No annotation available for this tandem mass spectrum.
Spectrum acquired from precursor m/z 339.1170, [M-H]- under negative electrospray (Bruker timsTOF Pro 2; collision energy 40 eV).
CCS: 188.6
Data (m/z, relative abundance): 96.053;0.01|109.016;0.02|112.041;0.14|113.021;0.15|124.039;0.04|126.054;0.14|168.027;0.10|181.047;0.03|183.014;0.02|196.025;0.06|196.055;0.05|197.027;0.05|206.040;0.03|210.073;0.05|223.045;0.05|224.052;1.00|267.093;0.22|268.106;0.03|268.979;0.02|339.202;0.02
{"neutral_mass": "340.1235", "precursor_ion": "C16H17F2N2O4-", "fragments": "224.052 C11H8F2NO2-; 126.054 C6H8NO2-; 113.021 C6H3F2-", "formula": "C16H18F2N2O4", "rdbe": "8", "groups": "carboxylic acid, amide, lactam, benzene ring, aryl fluoride", "smiles": "CN1CC(C(=O)N(CCC(=O)O)Cc2ccc(F)c(F)c2)CC1=O", "name": "3-{N-[(3,4-difluorophenyl)methyl]-1-(1-methyl-5-oxopyrrolidin-3-yl)formamido}propanoic acid"}
